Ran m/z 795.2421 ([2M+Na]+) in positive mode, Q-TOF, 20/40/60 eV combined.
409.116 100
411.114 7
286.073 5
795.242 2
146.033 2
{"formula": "C18H19ClN6O2", "smiles": "Cn1ccc(NC(=O)N2CCCC(c3nc(-c4ccc(Cl)cc4)no3)C2)n1"}
